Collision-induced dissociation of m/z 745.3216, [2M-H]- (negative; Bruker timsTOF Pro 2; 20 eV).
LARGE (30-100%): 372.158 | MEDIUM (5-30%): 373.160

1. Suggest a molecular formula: C20H19N7O
2. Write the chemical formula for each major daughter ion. 372.158 C20H18N7O-
